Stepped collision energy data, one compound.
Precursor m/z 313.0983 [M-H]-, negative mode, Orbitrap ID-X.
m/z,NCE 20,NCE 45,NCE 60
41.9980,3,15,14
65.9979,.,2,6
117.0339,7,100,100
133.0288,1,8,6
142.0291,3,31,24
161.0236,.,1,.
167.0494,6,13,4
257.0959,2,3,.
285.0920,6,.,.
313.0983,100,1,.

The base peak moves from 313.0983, C20H13N2O2-, at the lowest energy to 117.0339, C8H5O-, at the highest.
fragments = 142.0291 C9H4NO-; 117.0339 C8H5O-; 41.9980 CNO-
formula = C20H14N2O2
smiles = O=C(NN=Cc1cccc2ccccc12)c1cc2ccccc2o1
